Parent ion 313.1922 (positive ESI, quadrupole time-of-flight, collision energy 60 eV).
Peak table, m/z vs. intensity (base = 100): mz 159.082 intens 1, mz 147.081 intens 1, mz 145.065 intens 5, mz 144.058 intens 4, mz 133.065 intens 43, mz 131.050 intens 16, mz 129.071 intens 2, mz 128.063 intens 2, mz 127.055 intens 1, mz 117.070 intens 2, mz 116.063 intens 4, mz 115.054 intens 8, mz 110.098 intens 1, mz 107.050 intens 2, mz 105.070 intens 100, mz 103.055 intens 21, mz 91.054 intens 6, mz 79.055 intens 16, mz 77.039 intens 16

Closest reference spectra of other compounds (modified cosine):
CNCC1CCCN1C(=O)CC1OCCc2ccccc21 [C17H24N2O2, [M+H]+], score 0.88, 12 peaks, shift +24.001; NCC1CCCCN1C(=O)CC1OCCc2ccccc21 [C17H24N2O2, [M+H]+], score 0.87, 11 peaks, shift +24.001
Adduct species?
[M+H]+
What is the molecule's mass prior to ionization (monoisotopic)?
312.1838
Possible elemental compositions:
C17H29O3P (-1.6 ppm), C19H24N2O2 (+3.7 ppm), C16H28N2O2S (-7.1 ppm), C14H24F4N2O (+7.8 ppm); 25 CHNOPSFCl formulas within 10 ppm
From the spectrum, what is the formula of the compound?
C19H24N2O2
How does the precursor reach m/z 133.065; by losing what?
C10H16N2O
Structural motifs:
amide, nitrile, benzene ring
Proposed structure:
CC(C1CC1)N(CCC#N)C(=O)CC1CCOc2ccccc21
